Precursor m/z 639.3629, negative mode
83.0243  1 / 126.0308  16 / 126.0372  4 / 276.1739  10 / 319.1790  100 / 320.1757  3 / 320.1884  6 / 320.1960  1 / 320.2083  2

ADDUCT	[2M-H]-
FORMULA	C16H24N4O3
SMILES	Nc1c(C(=O)NC(C2CCCC2)C2CCCC2)[nH]c(=O)[nH]c1=O
INSTRUMENT	Bruker timsTOF Pro 2
COLLISION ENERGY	20/40/60 eV combined
CCS	247.8
